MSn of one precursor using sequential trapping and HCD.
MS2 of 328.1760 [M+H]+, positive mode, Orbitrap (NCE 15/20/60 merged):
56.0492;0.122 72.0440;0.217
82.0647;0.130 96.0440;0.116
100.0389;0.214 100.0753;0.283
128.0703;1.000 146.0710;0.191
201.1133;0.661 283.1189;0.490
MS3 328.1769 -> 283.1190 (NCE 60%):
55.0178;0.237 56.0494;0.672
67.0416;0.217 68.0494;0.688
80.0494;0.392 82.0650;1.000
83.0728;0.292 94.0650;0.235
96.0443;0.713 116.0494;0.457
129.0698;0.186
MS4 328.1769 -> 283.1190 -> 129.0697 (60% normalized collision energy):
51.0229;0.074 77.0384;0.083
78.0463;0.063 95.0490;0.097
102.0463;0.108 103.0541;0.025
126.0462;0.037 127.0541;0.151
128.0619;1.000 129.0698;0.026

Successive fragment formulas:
C17H22N5O2+ -(C2H7N)-> C15H15N4O2+
formula: C17H21N5O2
smiles: CCNC(=O)CCC(=O)N1CC(n2cc(-c3ccccc3)nn2)C1
